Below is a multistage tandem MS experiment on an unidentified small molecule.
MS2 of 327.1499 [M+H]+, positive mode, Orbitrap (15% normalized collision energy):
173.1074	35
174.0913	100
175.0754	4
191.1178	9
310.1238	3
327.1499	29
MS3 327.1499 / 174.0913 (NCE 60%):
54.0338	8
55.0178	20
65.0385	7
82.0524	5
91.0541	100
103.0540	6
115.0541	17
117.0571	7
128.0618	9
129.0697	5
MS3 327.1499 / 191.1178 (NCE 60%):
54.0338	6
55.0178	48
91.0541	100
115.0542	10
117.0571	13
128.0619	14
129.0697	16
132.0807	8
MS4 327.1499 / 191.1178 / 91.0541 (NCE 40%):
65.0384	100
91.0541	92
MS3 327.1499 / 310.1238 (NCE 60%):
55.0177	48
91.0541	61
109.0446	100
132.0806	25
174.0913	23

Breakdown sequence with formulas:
C19H20FN2O2+, minus C8H8FNO gives C11H12NO+
C19H20FN2O2+, minus C8H5FO gives C11H15N2O+, minus C4H8N2O gives C7H7+
C19H20FN2O2+, minus H3N gives C19H17FNO2+
formula: C19H19FN2O2
smiles: O=C(Cc1cccc(F)c1)NC1CCC(=O)NC1c1ccccc1
